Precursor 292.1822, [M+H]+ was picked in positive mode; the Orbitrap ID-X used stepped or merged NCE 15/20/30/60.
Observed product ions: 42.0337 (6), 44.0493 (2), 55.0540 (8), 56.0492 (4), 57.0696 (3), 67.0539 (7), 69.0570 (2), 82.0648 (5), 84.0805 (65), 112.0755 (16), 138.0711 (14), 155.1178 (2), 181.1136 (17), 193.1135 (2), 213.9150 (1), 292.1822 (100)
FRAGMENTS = 181.1136 C10H14FN2+; 138.0711 C8H9FN+; 112.0755 C6H10NO+; 84.0805 C5H10N+; 55.0540 C4H7+
FORMULA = C16H22FN3O
RDBE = 7
SMILES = CC1(C(=O)N2CCN(c3ccccc3F)CC2)CCNC1
